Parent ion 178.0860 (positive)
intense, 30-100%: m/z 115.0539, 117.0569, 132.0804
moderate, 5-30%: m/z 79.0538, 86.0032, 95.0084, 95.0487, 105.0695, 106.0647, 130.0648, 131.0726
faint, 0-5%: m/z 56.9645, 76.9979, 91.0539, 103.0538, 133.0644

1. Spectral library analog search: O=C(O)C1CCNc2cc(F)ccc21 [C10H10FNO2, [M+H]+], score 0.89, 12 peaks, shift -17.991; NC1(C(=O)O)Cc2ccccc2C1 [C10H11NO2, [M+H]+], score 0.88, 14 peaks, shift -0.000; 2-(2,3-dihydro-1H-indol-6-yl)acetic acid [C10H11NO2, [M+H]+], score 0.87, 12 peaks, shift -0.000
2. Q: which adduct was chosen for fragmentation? [M+H]+
3. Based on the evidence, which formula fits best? C10H11NO2
4. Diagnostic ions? 91.0539 = benzyl/tropylium
5. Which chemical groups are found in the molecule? carboxylic acid, aniline nitrogen, benzene ring
6. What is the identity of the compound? 1,2,3,4-tetrahydroquinoline-4-carboxylic acid
7. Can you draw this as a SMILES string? c12ccccc1C(C(=O)O)CCN2
8. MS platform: Orbitrap ID-X
9. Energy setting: 60% (normalized)
